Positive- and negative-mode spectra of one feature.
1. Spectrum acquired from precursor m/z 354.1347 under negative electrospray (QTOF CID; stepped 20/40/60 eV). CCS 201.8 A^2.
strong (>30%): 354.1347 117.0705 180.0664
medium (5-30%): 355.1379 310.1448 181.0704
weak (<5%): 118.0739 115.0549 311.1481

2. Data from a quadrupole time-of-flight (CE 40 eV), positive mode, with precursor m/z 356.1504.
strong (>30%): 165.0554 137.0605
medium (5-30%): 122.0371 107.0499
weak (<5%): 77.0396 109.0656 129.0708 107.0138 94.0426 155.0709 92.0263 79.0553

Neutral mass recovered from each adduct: 355.1420 from 354.1347 as [M-H]-; 355.1431 from 356.1504 as [M+H]+.
FORMULA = C20H21NO5
FRAGMENTS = from the [M-H]- precursor, 310.1448 C19H20NO3-, 180.0664 C9H10NO3-, 117.0705 C9H9-, 115.0549 C9H7-
SMILES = COc1cc(OC)cc(C(=O)N2CC(C(=O)O)C(c3ccccc3)C2)c1
